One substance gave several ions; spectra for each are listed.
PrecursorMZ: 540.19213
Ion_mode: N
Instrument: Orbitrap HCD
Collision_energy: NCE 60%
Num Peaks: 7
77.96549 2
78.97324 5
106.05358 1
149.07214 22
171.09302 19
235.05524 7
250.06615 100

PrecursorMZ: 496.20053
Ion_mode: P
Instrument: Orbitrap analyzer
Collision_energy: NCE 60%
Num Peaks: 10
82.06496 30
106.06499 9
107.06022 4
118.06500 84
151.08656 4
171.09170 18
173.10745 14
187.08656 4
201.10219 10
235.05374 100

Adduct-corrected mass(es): 495.1939 from 540.19213 as [M+HCOO]-, 495.1933 from 496.20053 as [M+H]+.
- Which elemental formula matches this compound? C25H29N5O4S
- Assigned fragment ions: from the [M+HCOO]- precursor, 171.09302 C11H11N2-, 149.07214 C8H9N2O-, 78.97324 HNO2S-
- Identified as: 1-[(3,5-DIMETHYL-1-PHENYL-1H-PYRAZOL-4-YL)SULFONYL]-N-(4-ACETAMIDOPHENYL)PIPERIDINE-4-CARBOXAMIDE
- Structural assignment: CC(=O)Nc1ccc(NC(=O)C2CCN(S(=O)(=O)c3c(C)nn(-c4ccccc4)c3C)CC2)cc1
